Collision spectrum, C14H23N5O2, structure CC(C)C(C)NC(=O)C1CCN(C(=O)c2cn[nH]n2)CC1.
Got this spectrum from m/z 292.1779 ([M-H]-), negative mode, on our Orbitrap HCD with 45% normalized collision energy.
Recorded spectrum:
S [over 30%]: 41.9979 [CNO-], 68.0246 [C2H2N3-], 195.1488, 205.0716 [C9H9N4O2-], 292.1761 [C14H22N5O2-] | M [5 to 30%]: 65.9977, 111.0305 [C3H3N4O-], 124.0758 [C7H10NO-], 197.1648 [C11H21N2O-]
